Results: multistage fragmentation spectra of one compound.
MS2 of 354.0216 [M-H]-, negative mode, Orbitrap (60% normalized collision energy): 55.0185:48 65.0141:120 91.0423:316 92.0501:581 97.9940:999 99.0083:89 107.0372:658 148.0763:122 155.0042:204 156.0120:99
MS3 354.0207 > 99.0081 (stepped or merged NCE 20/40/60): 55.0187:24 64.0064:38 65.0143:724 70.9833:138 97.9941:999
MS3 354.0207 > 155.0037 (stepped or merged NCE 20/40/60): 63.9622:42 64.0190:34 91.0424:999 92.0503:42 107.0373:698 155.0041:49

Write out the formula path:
C13H12N3O5S2- -(C9H9N3O2S2)-> C4H3O3-
C13H12N3O5S2- -(C7H7N2O3S)-> C6H5NO2S-
Neutral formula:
C13H13N3O5S2
Can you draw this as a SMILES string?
O=C(O)CCC(=O)Nc1ccc(S(=O)(=O)Nc2nccs2)cc1
Record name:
succinylsulfathiazole
